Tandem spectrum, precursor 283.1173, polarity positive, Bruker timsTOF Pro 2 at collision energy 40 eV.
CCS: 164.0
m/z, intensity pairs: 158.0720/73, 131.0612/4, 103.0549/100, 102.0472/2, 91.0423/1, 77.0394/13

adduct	[M+H]+
neutral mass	282.1092
precursor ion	C13H14F3N4+
fragments	158.0720 C9H8N3+, 77.0394 C6H5+
formula	C13H13F3N4
smiles	FC(F)(F)C1CN(Cc2cnn(-c3ccccc3)n2)C1
name	2-phenyl-4-{[3-(trifluoromethyl)azetidin-1-yl]methyl}-2H-1,2,3-triazole
